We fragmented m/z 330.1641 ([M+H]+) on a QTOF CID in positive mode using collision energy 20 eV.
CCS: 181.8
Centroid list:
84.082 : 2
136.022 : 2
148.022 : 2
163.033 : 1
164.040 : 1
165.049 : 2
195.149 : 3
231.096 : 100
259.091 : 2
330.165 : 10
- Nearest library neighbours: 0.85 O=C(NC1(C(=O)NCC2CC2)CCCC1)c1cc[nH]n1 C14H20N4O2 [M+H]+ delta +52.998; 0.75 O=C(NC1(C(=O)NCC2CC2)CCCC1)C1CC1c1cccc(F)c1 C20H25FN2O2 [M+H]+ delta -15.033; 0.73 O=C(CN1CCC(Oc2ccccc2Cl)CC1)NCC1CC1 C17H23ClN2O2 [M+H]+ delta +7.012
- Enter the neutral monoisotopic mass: 329.1562
- Molecular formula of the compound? C18H23N3OS
- Precursor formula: C18H24N3OS+
- Substructure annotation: amide, secondary amine, benzene ring, thiazole
- Compound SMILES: O=C(NCC1CC1)C1(NCc2nc3ccccc3s2)CCCC1
- Name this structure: 1-{[(1,3-benzothiazol-2-yl)methyl]amino}-N-(cyclopropylmethyl)cyclopentane-1-carboxamide
